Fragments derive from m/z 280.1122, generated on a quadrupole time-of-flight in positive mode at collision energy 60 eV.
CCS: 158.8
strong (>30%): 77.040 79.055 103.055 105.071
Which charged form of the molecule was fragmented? [M+H]+. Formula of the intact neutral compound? C13H17N3O2S. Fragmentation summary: 105.071 C8H9+; 103.055 C8H7+; 79.055 C6H7+; 77.040 C6H5+. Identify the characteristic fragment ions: 77.040 = phenyl. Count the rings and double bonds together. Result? 7. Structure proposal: O=c1[nH]nc(SCCCO)n1CCc1ccccc1.
